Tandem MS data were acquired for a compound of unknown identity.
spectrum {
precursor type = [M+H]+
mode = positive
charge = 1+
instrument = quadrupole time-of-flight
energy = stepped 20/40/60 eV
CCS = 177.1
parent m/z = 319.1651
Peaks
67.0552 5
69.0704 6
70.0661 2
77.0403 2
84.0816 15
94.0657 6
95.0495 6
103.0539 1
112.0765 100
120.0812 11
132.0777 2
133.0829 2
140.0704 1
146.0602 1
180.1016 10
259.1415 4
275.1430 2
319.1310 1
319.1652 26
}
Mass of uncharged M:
318.1580
Annotated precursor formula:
C17H23N2O4+
List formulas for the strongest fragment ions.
180.1016 C10H14NO2+, 120.0812 C8H10N+, 112.0765 C6H10NO+, 95.0495 C6H7O+, 84.0816 C5H10N+
Interpret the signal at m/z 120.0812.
C8H10N+
Anyone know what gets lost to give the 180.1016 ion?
C7H9NO2
Candidate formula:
C17H22N2O4
Rings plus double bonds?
8
Which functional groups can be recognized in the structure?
ester, amide, lactam, methoxy, benzene ring
Structure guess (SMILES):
C1(=O)CCCCC(C(=O)Nc2ccc(C(C)C(=O)OC)cc2)N1
Any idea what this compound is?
methyl 2-[4-(7-oxoazepane-2-amido)phenyl]propanoate
